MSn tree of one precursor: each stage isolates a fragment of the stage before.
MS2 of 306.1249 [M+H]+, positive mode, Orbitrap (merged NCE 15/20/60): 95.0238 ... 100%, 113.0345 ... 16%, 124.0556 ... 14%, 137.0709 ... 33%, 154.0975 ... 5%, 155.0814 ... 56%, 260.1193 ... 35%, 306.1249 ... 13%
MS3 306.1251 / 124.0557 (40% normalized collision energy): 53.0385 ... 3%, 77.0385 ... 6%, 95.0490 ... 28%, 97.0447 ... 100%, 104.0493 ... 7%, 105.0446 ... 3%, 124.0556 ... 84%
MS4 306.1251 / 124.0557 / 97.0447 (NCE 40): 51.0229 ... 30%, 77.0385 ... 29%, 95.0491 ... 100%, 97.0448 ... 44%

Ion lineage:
C15H17FN3O3+, minus C8H10N2O3 gives C7H7FN+, minus CHN gives C6H6F+
Formula	C15H16FN3O3
Smiles	CC(C)n1ccc(C(=O)NC(C(=O)O)c2ccccc2F)n1
